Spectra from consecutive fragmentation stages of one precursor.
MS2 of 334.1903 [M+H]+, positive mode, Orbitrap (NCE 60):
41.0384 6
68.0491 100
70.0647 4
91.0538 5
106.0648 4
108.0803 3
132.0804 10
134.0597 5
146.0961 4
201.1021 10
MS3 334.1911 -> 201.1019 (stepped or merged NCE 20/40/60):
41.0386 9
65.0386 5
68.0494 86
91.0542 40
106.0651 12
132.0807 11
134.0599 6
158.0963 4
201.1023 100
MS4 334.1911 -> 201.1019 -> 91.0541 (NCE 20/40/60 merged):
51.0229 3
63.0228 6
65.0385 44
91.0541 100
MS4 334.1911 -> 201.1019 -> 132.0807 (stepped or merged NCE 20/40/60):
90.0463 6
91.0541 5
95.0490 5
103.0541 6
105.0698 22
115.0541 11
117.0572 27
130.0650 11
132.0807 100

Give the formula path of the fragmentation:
C21H24N3O+ -(C9H11N)-> C12H13N2O+ -(C5H6N2O)-> C7H7+
C21H24N3O+ -(C9H11N)-> C12H13N2O+ -(C3H3NO)-> C9H10N+
Question: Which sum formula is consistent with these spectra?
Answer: C21H23N3O
Question: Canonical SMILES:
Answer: c1cccc(C)c1NC(=O)NCC#CCN1CCc2ccccc2C1
